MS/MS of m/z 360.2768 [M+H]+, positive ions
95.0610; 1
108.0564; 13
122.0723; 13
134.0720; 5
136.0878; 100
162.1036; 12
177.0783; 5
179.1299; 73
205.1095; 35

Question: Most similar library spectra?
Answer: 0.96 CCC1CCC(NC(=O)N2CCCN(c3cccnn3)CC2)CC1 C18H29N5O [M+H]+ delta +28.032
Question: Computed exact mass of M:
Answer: 359.2685
Question: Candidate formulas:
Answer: C19H38ClN3O (-2.3 ppm), C20H33N5O (+2.8 ppm), C15H33F4N5 (+6.4 ppm); 8 CHNOPSFCl formulas within 10 ppm
Question: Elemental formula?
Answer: C20H33N5O
Question: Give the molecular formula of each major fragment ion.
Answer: 205.1095 C10H13N4O+; 179.1299 C9H15N4+; 136.0878 C7H10N3+; 122.0723 C6H8N3+; 108.0564 C5H6N3+
Question: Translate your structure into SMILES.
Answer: CCCCC1CCC(NC(=O)N2CCCN(c3cccnn3)CC2)CC1
Question: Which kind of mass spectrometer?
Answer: Bruker timsTOF Pro 2
Question: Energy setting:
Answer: 40 eV
Question: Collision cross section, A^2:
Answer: 193.9
